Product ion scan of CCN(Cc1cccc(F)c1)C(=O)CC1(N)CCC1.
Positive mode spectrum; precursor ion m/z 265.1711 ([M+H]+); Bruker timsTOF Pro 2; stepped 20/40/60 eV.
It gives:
(70.065,71) (83.029,104) (109.045,999) (154.103,38) (196.114,67) (248.145,234) (265.172,94)
Collision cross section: 163.5
